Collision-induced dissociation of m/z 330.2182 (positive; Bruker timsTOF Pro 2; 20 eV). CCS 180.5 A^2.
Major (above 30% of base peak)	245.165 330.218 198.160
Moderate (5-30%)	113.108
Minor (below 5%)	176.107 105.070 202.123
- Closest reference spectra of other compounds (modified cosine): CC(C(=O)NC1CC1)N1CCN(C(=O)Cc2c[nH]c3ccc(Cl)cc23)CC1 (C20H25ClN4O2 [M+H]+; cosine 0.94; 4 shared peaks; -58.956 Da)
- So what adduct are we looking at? [M+H]+
- Which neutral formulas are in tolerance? C10H29FN7O2P (+1.5 ppm), C19H27N3O2 (+1.8 ppm), C12H24FN9O (+6.5 ppm); 20 CHNOPSFCl formulas within 10 ppm
- Elemental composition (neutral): C19H27N3O2
- Which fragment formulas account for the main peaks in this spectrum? 245.165 C15H21N2O+; 198.160 C10H20N3O+; 113.108 C6H13N2+
- RDBE: 8
- Which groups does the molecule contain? amide; tertiary amine; benzene ring; piperazine
- Structural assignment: C=CCNC(=O)C(C)N1CCN(C(=O)Cc2ccccc2C)CC1
